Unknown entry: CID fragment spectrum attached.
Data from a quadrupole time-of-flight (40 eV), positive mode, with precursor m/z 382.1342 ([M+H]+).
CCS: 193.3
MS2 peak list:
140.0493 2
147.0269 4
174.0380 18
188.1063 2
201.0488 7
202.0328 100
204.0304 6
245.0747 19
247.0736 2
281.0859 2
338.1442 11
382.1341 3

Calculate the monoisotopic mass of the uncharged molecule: 381.1259. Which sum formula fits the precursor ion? C19H20N5O2S+. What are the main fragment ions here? 245.0747 C13H13N2OS+, 202.0328 C11H8NOS+, 174.0380 C10H8NS+. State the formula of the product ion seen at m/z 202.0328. C11H8NOS+. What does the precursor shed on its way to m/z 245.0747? C6H7N3O. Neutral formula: C19H19N5O2S. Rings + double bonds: 13. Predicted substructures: amide; lactam; benzene ring; piperazine; pyrazole; thiazole. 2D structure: Cc1ccccc1-c1nc(C(=O)N2CCN(c3cnn(C)c3)C(=O)C2)cs1. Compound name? 1-(1-methyl-1H-pyrazol-4-yl)-4-[2-(2-methylphenyl)-1,3-thiazole-4-carbonyl]piperazin-2-one.
